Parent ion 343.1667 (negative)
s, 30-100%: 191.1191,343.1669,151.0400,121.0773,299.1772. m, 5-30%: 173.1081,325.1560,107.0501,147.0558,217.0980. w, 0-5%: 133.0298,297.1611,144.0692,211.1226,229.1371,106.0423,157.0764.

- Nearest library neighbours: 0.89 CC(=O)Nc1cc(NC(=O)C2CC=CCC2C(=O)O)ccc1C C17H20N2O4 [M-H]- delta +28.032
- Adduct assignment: [M-H]-
- Deduce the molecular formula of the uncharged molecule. C19H24N2O4
- What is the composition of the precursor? C19H23N2O4-
- Determine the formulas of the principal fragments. 325.1560 C19H21N2O3-; 299.1772 C18H23N2O2-; 191.1191 C11H15N2O-; 173.1081 C11H13N2-; 151.0400 C8H7O3-; 147.0558 C8H7N2O-; 121.0773 C7H9N2-; 107.0501 C7H7O-
- Connectivity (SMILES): CCCC(=O)Nc1cccc(NC(=O)C2CC=CCC2C(=O)O)c1C
- Which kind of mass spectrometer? Bruker timsTOF Pro 2
- Which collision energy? stepped 20/40/60 eV
- Collision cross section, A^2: 189.8
